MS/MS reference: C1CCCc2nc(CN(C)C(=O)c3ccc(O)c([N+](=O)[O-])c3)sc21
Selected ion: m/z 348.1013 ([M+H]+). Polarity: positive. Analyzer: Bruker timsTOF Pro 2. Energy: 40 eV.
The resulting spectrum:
m/z        Abundance  Ion
--------------------------------
152.053    100        C8H10NS+
111.027    6
166.014    6          C7H4NO4+
154.049    5
120.021    2
119.073    2          C8H9N+
